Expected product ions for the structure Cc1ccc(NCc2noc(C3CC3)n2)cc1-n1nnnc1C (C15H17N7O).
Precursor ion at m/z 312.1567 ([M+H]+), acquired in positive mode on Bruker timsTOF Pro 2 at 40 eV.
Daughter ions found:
M/Z | Intensity
---: | ---:
106.066 | 24
116.050 | 11
118.065 | 9
131.061 | 16
132.068 | 20
133.076 | 22
145.076 | 48
146.084 | 93
147.090 | 47
158.072 | 22
159.079 | 36
160.087 | 28
161.095 | 33
172.087 | 11
174.103 | 100
200.096 | 15
Collision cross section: 177.0
